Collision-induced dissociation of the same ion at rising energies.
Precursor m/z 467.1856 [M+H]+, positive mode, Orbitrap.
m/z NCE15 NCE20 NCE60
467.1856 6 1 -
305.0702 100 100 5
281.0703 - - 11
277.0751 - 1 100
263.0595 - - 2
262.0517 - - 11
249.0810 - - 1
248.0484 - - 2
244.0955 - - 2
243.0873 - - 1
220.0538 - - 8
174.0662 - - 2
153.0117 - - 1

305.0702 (C13H13N4O3S+) is most intense at low collision energy but is overtaken by 277.0751 (C12H13N4O2S+) at high collision energy.
Q: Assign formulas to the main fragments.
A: 305.0702 C13H13N4O3S+; 277.0751 C12H13N4O2S+
Q: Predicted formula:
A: C23H26N6O3S
Q: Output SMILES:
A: Cn1c(=O)c2c(SCC(=O)N3CCN(c4ccccc4)CC3)nc(C3CC3)nc2n(C)c1=O
